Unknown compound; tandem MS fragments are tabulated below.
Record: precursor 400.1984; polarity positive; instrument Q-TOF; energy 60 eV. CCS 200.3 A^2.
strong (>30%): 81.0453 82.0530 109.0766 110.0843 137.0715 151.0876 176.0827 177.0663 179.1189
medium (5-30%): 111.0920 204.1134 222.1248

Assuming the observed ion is [M+H]+, M is 400.1984 - 1.0073 = 399.1911 Da.
10 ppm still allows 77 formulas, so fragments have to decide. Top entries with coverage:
C20H25N5O4 +1.2 ppm, 100%
C17H26FN5O5 -1.7 ppm, 100%
C18H30N3O5P -3.0 ppm, 100%
C15H26ClN9O2 +3.3 ppm, 100%
C19H30ClN3O4 -3.4 ppm, 100%
Rather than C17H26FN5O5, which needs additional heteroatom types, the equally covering C20H25N5O4 is selected (+1.2 ppm, RDBE 11).
What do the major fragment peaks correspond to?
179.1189 C10H15N2O+, loss of C10H11N3O3
177.0663 C9H9N2O2+, loss of C11H17N3O2
176.0827 C9H10N3O+, loss of C11H16N2O3
151.0876 C8H11N2O+, loss of C12H15N3O3
137.0715 C7H9N2O+, loss of C13H17N3O3
110.0843 C6H10N2+, loss of C14H16N3O4
109.0766 C6H9N2+, loss of C14H17N3O4
82.0530 C4H6N2+, loss of C16H20N3O4
81.0453 C4H5N2+, loss of C16H21N3O4
Fragmentation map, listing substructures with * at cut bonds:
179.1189 *C1CCCOC1c1nccn1CC
176.0827 *Cn1ccnc1C1OCCCC1N*
137.0715 *COC(*)c1nccn1CC
110.0843 *C(*)c1nccn1CC
Confirmed: CCn1ccnc1C1OCCCC1Nc1nc(-c2ccc(OC)c(OC)c2)no1 (C20H25N5O4).
